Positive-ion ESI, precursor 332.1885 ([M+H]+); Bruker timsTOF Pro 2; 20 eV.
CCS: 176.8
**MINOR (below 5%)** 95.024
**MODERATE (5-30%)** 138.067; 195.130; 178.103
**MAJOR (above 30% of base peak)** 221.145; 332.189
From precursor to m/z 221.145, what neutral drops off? C4H5N3O. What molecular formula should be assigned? C17H22FN5O. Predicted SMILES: CC(NC(=O)c1cc[nH]n1)c1cc(F)ccc1N1CCN(C)CC1.
